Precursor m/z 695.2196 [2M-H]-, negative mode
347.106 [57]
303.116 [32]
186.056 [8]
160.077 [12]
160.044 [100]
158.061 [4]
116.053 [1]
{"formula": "C17H20N2O4S", "precursor_ion": "C34H39N4O8S2-", "groups": "carboxylic acid; amide; lactam; thioether; benzene ring", "smiles": "CN1C(=O)CC(C(=O)NC2(C(=O)O)CCSCC2)c2ccccc21", "instrument": "Bruker timsTOF Pro 2", "collision_energy": "60 eV", "ccs": "247.5"}
